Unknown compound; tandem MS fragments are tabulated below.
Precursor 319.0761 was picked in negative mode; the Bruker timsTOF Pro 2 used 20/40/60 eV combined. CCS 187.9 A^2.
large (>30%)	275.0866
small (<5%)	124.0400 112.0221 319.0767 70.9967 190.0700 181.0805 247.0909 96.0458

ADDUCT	[M-H]-
PRECURSOR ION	C15H15N2O4S-
FRAGMENTS	275.0866 C14H15N2O2S-, 124.0400 C6H6NO2-, 112.0221 C5H6NS-
FORMULA	C15H16N2O4S
RDBE	9
NAME	5-[methyl(2-methyl-4,5,6,7-tetrahydro-1,3-benzothiazol-7-yl)carbamoyl]furan-3-carboxylic acid
SMILES	Cc1nc2c(s1)C(N(C)C(=O)c1cc(C(=O)O)co1)CCC2
